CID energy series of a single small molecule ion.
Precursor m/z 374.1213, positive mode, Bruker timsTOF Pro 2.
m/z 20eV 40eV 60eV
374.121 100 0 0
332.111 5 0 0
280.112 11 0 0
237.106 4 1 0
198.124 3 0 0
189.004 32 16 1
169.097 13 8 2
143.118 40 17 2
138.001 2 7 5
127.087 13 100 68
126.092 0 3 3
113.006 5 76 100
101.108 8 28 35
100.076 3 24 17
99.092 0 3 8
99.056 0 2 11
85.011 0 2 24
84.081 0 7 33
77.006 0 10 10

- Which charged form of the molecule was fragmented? [M+H]+
- Major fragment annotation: 280.112 C13H18N3O2S+; 189.004 C7H9O2S2+; 169.097 C8H13N2O2+; 143.118 C7H15N2O+; 127.087 C6H11N2O+; 101.108 C5H13N2+; 100.076 C5H10NO+; 99.056 C4H7N2O+
- What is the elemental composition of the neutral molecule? C15H23N3O4S2
- Which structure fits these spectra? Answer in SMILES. CCS(=O)(=O)c1ccc(CNC(=O)N2CCCN(C(C)=O)CC2)s1
